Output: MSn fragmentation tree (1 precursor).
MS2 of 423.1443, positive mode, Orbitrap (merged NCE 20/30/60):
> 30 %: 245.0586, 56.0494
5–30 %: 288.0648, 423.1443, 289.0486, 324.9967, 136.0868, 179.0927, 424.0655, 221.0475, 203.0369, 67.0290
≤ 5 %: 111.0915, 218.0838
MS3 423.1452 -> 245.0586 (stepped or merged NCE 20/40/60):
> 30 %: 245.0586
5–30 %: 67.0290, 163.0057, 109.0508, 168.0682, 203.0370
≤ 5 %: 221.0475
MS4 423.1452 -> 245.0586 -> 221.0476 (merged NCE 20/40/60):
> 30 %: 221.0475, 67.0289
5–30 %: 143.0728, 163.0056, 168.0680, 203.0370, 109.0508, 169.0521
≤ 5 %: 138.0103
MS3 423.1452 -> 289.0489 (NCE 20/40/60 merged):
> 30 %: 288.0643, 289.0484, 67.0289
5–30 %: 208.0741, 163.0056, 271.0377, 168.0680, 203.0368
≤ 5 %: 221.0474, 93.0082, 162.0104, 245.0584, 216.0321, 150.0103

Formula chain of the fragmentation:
C20H20ClN8O+ -(C8H10N4O)-> C12H10ClN4+
Adduct: [M+H]+
Formula: C20H19ClN8O
Smiles: Cc1nn(C)c(C)c1C=NNC(=O)c1nc2nc(-c3ccc(Cl)cc3)cc(C)n2n1
